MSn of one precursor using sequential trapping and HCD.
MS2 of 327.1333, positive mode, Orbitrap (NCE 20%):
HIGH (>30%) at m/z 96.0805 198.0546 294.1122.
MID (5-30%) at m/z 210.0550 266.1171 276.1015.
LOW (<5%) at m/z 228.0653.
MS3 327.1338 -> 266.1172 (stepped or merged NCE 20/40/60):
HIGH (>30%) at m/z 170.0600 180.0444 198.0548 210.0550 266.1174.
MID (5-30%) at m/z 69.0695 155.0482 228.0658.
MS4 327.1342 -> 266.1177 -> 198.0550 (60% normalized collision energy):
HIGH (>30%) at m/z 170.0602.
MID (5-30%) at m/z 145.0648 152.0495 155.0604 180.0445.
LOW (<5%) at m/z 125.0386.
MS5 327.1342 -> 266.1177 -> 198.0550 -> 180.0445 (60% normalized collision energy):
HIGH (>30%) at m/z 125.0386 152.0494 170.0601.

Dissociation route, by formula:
C18H19N2O4+ -(CH3NO2)-> C17H16NO2+ -(C5H8)-> C12H8NO2+ -(H2O)-> C12H6NO+
{"adduct": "[M+H]+", "formula": "C18H18N2O4", "smiles": "O=C(CCCCCN1C(=O)c2cccc3cccc(c23)C1=O)NO", "name": "scriptaid"}
